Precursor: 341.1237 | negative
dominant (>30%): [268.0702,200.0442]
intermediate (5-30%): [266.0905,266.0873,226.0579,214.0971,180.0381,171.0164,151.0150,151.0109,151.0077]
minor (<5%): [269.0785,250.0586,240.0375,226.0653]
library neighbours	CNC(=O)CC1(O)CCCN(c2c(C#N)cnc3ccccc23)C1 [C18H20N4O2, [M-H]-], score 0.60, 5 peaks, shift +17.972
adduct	[M-H]-
candidate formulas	C7H19ClF4N8O (+1.0 ppm), C12H27ClN4OS2 (-1.5 ppm), C15H17F3N4O2 (+1.8 ppm), C18H24F2S2 (+6.5 ppm); 68 CHNOPSFCl formulas within 10 ppm
formula	C15H17F3N4O2
fragments	268.0702 C12H9F3N3O-; 266.0873 C13H12F2N2O2-; 226.0579 C10H7F3N3-; 214.0971 C12H12N3O-; 200.0442 C8H5F3N3-; 180.0381 C8H4F2N3-; 171.0164 C7H2F3N2-; 151.0109 C7HF2N2-
smiles	CNC(=O)CC1(O)CCCN(c2nc(C(F)(F)F)ccc2C#N)C1
instrument	Bruker timsTOF Pro 2
collision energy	40 eV
ccs	172.2
